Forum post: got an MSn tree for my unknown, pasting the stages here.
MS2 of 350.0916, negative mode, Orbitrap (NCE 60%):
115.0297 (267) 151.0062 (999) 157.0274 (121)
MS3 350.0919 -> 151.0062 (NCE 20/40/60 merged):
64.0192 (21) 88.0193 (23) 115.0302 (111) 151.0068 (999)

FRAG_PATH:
C16H17ClN3O4- -(C9H13NO4)-> C7H4ClN2-
1. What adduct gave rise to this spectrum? [M-H]-
2. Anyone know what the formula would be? C16H18ClN3O4
3. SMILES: O=C(O)CCN(CC1CCCO1)C(=O)c1cnn2cccc(Cl)c12
